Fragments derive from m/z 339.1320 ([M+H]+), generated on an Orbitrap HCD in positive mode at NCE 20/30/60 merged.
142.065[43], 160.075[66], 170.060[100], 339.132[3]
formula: C17H17F3N2O2
precursor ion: C17H18F3N2O2+
fragments: 170.060 C11H8NO+, 142.065 C10H8N+
rdbe: 9
smiles: O=C(Cc1cccc2cccnc12)N1CCC(O)(C(F)(F)F)CC1
